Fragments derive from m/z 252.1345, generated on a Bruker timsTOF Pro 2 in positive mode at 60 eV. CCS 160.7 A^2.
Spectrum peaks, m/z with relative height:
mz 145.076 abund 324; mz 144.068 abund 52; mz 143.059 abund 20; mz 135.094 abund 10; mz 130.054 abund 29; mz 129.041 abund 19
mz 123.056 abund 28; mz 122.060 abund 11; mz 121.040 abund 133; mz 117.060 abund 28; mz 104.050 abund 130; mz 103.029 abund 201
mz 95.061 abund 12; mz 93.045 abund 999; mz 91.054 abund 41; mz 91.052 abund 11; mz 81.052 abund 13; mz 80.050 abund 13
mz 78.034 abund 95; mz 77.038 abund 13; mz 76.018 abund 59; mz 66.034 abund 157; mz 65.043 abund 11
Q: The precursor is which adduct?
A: [M+H]+
Q: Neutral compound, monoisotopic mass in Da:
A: 251.1270
Q: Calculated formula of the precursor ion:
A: C12H18N3O3+
Q: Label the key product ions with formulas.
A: 145.076 C9H9N2+, 121.040 C6H5N2O+, 104.050 C7H6N+, 103.029 C6H3N2+, 93.045 C5H5N2+, 78.034 C5H4N+, 76.018 C5H2N+, 66.034 C4H4N+
Q: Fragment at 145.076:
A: C9H9N2+
Q: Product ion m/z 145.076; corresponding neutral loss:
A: C3H9NO3
Q: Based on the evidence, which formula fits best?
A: C12H17N3O3
Q: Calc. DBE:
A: 6
Q: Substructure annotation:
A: carboxylic acid; amide; aniline nitrogen; pyridine
Q: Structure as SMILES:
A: CC(C)Nc1ncccc1C(=O)NC(C)C(=O)O
Q: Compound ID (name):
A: 2-({2-[(propan-2-yl)amino]pyridin-3-yl}formamido)propanoic acid
